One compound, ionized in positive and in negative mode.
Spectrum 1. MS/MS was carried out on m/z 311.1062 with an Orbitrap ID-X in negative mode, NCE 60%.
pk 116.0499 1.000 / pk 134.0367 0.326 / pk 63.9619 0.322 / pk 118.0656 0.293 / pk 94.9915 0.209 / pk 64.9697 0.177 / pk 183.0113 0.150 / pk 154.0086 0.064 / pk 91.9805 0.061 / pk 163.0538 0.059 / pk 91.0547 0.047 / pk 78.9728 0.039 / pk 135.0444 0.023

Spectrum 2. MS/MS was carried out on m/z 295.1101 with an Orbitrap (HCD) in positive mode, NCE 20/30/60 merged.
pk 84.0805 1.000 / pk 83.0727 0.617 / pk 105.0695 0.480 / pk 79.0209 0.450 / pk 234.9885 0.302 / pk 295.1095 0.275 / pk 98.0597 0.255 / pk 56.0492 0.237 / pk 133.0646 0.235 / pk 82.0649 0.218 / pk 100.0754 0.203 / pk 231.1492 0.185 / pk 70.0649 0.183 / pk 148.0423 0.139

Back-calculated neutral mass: 312.1135 from 311.1062 as [M-H]-; 312.1134 from 295.1101 as [M+H-H2O]+.
1. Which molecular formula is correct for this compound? C14H20N2O4S
2. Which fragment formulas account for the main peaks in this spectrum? from the [M-H]- precursor, 134.0367 C8H6O2-; 118.0656 C8H8N-; 116.0499 C8H6N-; 94.9915 H3N2O2S-; 63.9619 O2S-
3. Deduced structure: O=C(O)c1cccc(CCNS(=O)(=O)N2CCCCC2)c1
